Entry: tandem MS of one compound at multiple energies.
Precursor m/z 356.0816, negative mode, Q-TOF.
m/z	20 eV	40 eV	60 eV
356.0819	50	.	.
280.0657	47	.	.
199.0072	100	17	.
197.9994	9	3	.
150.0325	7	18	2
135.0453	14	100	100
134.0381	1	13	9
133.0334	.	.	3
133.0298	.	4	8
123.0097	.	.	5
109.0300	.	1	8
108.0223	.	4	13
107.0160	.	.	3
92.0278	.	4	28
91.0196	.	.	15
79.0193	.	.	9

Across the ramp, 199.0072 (C8H7O4S-) is the base peak at the low end and 135.0453 (C8H7O2-) at the high end.
{"adduct": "[M-H]-", "fragments": "280.0657 C13H14NO4S-, 199.0072 C8H7O4S-, 135.0453 C8H7O2-, 134.0381 C8H6O2-, 108.0223 C6H4O2-, 92.0278 C6H4O-, 91.0196 C6H3O-", "formula": "C15H19NO7S", "smiles": "COCC1(C(=O)O)CCCN1S(=O)(=O)c1cccc2c1OCCO2"}
